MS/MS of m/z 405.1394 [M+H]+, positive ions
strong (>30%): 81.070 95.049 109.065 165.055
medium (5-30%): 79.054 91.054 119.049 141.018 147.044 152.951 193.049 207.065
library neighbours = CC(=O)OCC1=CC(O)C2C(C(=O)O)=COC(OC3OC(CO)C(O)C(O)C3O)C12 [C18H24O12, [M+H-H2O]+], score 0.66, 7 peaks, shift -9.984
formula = C17H24O11
np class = Terpenoids; Monoterpenoids
smiles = C1(O)C(OC2OC=C(C(=O)OC)C3(O)C(=O)CC(C)C23)OC(CO)C(O)C1O
name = Hastatoside
main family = Verbenaceae
instrument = Orbitrap ID-X
collision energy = NCE 60
